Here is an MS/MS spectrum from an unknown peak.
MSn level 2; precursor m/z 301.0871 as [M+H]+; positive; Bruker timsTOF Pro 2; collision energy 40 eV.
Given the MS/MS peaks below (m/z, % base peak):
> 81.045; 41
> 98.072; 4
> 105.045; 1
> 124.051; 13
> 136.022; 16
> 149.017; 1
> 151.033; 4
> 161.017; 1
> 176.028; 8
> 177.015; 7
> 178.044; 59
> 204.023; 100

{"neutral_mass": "300.0793", "precursor_ion": "C13H13N6OS+", "fragments": "204.023 C9H6N3OS+, 178.044 C8H8N3S+, 176.028 C8H6N3S+, 124.051 C5H6N3O+, 81.045 C4H5N2+", "formula": "C13H12N6OS", "rdbe": "11", "groups": "urea, pyridine, imidazole, thiazole", "name": "3-[(1H-imidazol-2-yl)methyl]-1-[4-(pyridin-3-yl)-1,3-thiazol-2-yl]urea", "smiles": "O=C(NCc1ncc[nH]1)Nc1nc(-c2cccnc2)cs1"}
